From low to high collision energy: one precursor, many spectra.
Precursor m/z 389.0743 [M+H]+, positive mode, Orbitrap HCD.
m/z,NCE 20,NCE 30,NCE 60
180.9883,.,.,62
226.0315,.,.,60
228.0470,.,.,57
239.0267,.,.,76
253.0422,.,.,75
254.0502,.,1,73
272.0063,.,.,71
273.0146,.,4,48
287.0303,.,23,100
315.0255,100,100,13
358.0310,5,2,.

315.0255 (C15H11N2O2S2+) rules the low-energy spectrum, and 287.0303 (C14H11N2OS2+) rules the high-energy one.
fragments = 315.0255 C15H11N2O2S2+; 287.0303 C14H11N2OS2+; 273.0146 C13H9N2OS2+; 272.0063 C13H8N2OS2+; 180.9883 C7H5N2S2+
formula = C17H16N4O3S2
smiles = CNC(=O)NC(=O)CSc1ncnc2scc(-c3cccc(OC)c3)c12
